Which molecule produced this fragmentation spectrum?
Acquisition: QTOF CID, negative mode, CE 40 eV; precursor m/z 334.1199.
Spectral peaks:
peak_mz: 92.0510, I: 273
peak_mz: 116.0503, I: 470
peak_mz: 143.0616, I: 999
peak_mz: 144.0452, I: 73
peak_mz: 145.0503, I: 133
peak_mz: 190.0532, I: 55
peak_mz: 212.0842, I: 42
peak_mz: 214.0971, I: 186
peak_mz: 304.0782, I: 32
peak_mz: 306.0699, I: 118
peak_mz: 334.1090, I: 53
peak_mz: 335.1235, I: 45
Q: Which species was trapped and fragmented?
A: [M-H]-
Q: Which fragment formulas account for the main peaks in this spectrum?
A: 212.0842 C12H10N3O-; 190.0532 C10H8NO3-; 144.0452 C9H6NO-; 143.0616 C9H7N2-; 116.0503 C8H6N-; 92.0510 C6H6N-
Q: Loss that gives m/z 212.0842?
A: C7H6O2
Q: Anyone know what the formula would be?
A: C19H17N3O3
Q: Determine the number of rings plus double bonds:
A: 13
Q: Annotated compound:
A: 3-[4-(1-phenyl-1H-pyrazole-3-amido)phenyl]propanoic acid
Q: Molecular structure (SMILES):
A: O=C(O)CCc1ccc(NC(=O)c2ccn(-c3ccccc3)n2)cc1
